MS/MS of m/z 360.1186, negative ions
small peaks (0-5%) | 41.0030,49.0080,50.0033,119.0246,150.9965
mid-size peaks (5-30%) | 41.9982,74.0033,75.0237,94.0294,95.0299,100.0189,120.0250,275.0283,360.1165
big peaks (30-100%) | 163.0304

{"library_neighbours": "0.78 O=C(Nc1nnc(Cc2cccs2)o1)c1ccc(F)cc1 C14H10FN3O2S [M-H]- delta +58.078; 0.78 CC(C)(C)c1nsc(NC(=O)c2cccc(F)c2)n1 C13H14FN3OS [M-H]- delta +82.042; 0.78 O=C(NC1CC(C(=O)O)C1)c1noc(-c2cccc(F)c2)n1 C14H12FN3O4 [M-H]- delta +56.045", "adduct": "[M-H]-", "formula": "C18H20FN3O2S", "smiles": "O=C(CCc1csc(NC(=O)c2ccc(F)cc2)n1)NC1CCCC1", "instrument": "Orbitrap ID-X, MSn scans merged into one pseudo-MS2", "collision_energy": "NCE 20/40/45/60 merged"}
